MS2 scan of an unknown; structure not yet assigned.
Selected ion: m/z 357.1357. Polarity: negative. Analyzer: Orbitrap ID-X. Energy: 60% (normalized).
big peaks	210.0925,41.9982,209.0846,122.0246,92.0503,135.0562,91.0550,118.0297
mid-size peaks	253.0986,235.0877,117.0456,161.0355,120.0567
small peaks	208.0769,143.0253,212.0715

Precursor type [M-H]-; M(neutral) = 357.1357 + 1.0073 = 358.1430 Da.
5 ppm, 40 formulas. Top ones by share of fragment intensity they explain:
C21H18N4O2 0.0 ppm, 100%
C11H16F2N10O2 +1.1 ppm, 100%
C18H19FN4O3 -3.2 ppm, 100%
Equal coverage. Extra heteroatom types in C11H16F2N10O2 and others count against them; C21H18N4O2 stands (0.0 ppm, RDBE 15).
Fragment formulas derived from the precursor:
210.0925 C14H12NO-, loss of C7H5N3O
209.0846 C14H11NO-, loss of C7H6N3O
135.0562 C7H7N2O-, loss of C14H10N2O
92.0503 C6H6N-, loss of C15H11N3O2
41.9982 CNO-, loss of C20H17N3O; cyanate
Candidate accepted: c1cncc(C=NNC(=O)c2ccc(NC(=O)c3cccc(C)c3)cc2)c1, C21H18N4O2.
